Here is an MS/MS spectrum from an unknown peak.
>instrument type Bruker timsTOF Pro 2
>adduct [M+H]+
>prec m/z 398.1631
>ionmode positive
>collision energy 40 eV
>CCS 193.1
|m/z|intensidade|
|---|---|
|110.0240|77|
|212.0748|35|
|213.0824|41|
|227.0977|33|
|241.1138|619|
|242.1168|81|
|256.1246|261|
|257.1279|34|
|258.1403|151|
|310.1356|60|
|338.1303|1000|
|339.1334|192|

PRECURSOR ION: C20H21FN5O3+
FORMULA: C20H20FN5O3
RDBE: 13
SMILES: O=C1CC(C(=O)N2CCC(c3nccc(-c4ccc(F)cc4)n3)CC2)NC(=O)N1
NAME: (6S)-6-{4-[4-(4-fluorophenyl)pyrimidin-2-yl]piperidine-1-carbonyl}-1,3-diazinane-2,4-dione
